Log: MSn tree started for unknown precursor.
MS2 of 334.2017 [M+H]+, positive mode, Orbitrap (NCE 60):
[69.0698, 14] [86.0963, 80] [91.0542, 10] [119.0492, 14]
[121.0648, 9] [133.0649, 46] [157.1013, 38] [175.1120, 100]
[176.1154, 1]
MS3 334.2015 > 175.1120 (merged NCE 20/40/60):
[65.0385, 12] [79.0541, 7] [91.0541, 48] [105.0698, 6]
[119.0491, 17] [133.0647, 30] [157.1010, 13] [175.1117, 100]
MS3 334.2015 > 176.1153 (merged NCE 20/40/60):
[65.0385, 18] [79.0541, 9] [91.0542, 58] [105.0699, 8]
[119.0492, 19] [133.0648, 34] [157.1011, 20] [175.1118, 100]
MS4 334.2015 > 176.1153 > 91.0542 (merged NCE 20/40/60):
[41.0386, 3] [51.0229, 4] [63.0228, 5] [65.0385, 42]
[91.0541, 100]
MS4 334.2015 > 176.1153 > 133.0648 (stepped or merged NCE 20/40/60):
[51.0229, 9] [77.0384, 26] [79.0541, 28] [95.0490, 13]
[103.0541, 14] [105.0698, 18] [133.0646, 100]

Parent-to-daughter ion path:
C19H28NO4+ -(C7H13NO3)-> C12H15O+
Formula	C19H27NO4
Smiles	CCC(C)C(NC(=O)Cc1ccc2c(c1)CCC(C)(C)O2)C(=O)O
